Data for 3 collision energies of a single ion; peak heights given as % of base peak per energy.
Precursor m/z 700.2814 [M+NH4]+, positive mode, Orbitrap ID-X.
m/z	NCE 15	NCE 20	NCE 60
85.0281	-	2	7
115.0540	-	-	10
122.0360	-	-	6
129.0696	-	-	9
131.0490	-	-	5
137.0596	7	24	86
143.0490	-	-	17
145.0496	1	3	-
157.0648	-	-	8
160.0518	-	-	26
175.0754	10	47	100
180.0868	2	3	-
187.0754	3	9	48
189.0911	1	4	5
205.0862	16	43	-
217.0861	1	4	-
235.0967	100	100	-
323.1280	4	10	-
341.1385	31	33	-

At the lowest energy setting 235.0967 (C13H15O4+) is the base peak; at the highest, 175.0754 (C11H11O2+) is.
Fragments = 341.1385 C20H21O5+, 323.1280 C20H19O4+, 235.0967 C13H15O4+, 205.0862 C12H13O3+, 187.0754 C12H11O2+, 175.0754 C11H11O2+, 160.0518 C10H8O2+, 143.0490 C10H7O+
Formula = C32H42O16
Np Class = Shikimates and Phenylpropanoids / Lignans
Smiles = COc1cc(C2OCC3C(c4ccc(OC5OC(CO)C(O)C(O)C5O)c(OC)c4)OCC23)ccc1OC1OC(CO)C(O)C(O)C1O
Name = Pinoresinol diglucoside
Reported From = Eucommia ulmoides, Sedum sarmentosum, Eleutherococcus senticosus
